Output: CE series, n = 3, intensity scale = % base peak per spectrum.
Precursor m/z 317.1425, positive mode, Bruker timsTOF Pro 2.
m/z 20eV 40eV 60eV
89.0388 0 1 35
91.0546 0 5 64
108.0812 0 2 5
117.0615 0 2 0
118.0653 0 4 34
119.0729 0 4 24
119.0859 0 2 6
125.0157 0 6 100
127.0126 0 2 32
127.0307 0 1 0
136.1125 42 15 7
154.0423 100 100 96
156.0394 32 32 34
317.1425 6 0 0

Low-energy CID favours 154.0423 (C8H9ClN+), whereas high-energy CID favours 125.0157 (C7H6Cl+).
1. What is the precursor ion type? [M+H]+
2. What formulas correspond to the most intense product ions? 154.0423 C8H9ClN+; 136.1125 C9H14N+; 125.0157 C7H6Cl+; 119.0729 C8H9N+; 118.0653 C8H8N+; 91.0546 C7H7+; 89.0388 C7H5+
3. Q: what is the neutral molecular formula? C18H21ClN2O
4. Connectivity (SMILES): CCc1cccc(C)c1NC(=O)CNc1cccc(Cl)c1C
